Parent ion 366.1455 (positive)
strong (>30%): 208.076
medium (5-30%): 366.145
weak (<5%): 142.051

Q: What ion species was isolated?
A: [M+H]+
Q: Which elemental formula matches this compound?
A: C20H19N3O4
Q: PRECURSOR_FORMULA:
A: C20H20N3O4+
Q: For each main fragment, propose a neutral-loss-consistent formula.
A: 208.076 C14H10NO+
Q: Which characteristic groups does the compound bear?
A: amide, lactam, benzene ring, pyridine, morpholine, furan
Q: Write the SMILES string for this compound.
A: O=C(CN1CCOCC1=O)NC(c1cccnc1)c1cc2ccccc2o1
Q: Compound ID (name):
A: N-[(1-benzofuran-2-yl)(pyridin-3-yl)methyl]-2-(3-oxomorpholin-4-yl)acetamide
Q: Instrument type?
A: Bruker timsTOF Pro 2
Q: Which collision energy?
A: 20 eV
Q: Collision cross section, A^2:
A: 191.7
